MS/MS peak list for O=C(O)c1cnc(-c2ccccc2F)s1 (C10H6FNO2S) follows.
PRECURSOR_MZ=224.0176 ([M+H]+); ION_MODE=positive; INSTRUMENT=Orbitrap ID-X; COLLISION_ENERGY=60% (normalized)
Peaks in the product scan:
58.9947 ... 100
116.0492 ... 32
139.0010 ... 18
180.0279 ... 14
89.0383 ... 9
122.0398 ... 9
160.0215 ... 6
57.9869 ... 6
109.0104 ... 5
133.0104 ... 3
151.0211 ... 3
56.9791 ... 2
130.0399 ... 2
134.0058 ... 2
109.0445 ... 2
